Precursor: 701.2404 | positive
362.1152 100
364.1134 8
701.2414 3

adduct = [2M+Na]+
formula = C15H21N3O4S
instrument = Bruker timsTOF Pro 2
collision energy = stepped 20/40/60 eV
ccs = 252.7
